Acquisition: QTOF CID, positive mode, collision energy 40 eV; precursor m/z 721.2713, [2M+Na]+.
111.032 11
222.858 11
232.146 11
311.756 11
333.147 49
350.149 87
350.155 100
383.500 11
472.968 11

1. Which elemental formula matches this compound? C20H19N3O3
2. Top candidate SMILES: COC(C)C(=O)Nc1cccc(NC(=O)c2ccc3ccccc3n2)c1
